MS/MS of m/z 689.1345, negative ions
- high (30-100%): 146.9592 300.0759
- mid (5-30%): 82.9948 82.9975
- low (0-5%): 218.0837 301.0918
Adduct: [2M-H]-
Formula: C14H19NO5S2
Precursor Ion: C28H37N2O10S4-
Smiles: COCC1(C2CCC2)CN(S(=O)(=O)c2csc(C(=O)O)c2)C1
Instrument: Bruker timsTOF Pro 2
Collision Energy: 60 eV
Ccs: 245.9
